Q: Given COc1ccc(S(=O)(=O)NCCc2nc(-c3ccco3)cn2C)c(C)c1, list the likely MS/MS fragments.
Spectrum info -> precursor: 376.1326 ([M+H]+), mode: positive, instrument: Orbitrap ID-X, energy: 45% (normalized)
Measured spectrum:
strong (>30%): 161.0711 [C9H9N2O+] 162.0788 [C9H10N2O+]
medium (5-30%): 91.0542 [C7H7+] 94.0651 [C6H8N+] 137.0598 139.0755 149.0710 [C8H9N2O+] 163.0865 [C9H11N2O+] 169.0319 [C8H9O2S+] 175.0868 [C10H11N2O+] 185.0269 [C8H9O3S+] 189.0898 190.0976 [C10H12N3O+] 254.0595 [C10H12N3O3S+] 376.1326 [C18H22N3O4S+]
weak (<5%): 109.0648 [C7H9O+] 121.0649 [C8H9O+] 122.0601 133.0761 [C8H9N2+] 147.0554 [C8H7N2O+]
